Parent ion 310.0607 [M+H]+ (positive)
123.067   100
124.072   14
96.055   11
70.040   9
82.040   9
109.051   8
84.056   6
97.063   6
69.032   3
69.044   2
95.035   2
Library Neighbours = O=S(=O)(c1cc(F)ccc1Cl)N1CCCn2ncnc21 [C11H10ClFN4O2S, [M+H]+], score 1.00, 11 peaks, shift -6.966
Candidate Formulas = C11H17ClFN3S2 (-0.7 ppm), C11H11N5O4S (+0.8 ppm), C9H13FN3O6P (+2.7 ppm), C18H12ClNO2 (-7.2 ppm); 66 CHNOPSFCl formulas within 10 ppm
Formula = C11H11N5O4S
Precursor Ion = C11H12N5O4S+
Smiles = O=[N+]([O-])c1ccccc1S(=O)(=O)N1CCCn2ncnc21
Name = 4-(2-nitrobenzenesulfonyl)-4H,5H,6H,7H-[1,2,4]triazolo[1,5-a]pyrimidine
Instrument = Bruker timsTOF Pro 2
Collision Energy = 60 eV
Ccs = 156.4
